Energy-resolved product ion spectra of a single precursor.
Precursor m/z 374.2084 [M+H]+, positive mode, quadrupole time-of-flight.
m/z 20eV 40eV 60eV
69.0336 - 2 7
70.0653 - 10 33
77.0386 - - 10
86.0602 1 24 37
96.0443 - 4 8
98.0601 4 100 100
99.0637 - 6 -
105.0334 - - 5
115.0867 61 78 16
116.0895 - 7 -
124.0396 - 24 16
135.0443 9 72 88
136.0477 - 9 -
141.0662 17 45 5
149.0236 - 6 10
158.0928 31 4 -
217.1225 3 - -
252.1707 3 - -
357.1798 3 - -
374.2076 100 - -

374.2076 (C20H28N3O4+) dominates at low energy and 98.0601 (C5H8NO+) at high energy.
1. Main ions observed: 158.0928 C6H12N3O2+; 141.0662 C6H9N2O2+; 135.0443 C8H7O2+; 124.0396 C6H6NO2+; 115.0867 C5H11N2O+; 98.0601 C5H8NO+; 86.0602 C4H8NO+; 77.0386 C6H5+
2. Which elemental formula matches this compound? C20H27N3O4
3. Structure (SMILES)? NC(=O)C1CCN(C(=O)NCC2(c3ccc4c(c3)OCO4)CCCCC2)C1
